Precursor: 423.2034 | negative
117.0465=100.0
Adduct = [M+HCOO]-
Formula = C22H26N4O2
Precursor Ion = C23H27N4O4-
Fragments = 117.0465 C7H5N2-
Smiles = O=C(CCn1cnc2ccccc21)NCc1ccccc1CN1CCOCC1
Instrument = Bruker timsTOF Pro 2
Collision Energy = 60 eV
Ccs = 207.2
